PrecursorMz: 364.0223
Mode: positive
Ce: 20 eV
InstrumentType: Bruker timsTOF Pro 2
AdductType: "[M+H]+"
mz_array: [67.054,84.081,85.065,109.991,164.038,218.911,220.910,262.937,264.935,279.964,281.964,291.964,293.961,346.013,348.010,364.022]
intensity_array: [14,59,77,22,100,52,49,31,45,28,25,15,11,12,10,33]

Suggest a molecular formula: C13H18BrNO4S. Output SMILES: CCOc1ccc(Br)cc1S(=O)(=O)NCC1CCCO1.
